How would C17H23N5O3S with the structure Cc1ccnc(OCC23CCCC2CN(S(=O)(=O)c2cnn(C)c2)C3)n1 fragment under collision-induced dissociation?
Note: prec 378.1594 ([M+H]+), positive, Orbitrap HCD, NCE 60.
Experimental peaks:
strong (>30%): 111.0548 145.0062
medium (5-30%): 42.0337 68.0491 97.0392
weak (<5%): 95.0851 109.0505 122.0960
